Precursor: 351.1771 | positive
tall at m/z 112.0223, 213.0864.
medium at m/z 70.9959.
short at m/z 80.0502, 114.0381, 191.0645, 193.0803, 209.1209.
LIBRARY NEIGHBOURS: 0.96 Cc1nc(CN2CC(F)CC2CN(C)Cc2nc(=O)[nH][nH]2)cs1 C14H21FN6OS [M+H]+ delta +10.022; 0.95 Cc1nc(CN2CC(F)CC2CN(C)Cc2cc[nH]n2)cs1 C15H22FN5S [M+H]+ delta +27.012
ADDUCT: [M+H]+
FORMULA: C16H23FN6S
GROUPS: tertiary amine; pyrrolidine; thiazole; pyrimidine
SMILES: Cc1nc(CN2CC(F)CC2CN(C)Cc2nccc(N)n2)cs1
INSTRUMENT: Bruker timsTOF Pro 2
COLLISION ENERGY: 40 eV
CCS: 177.2
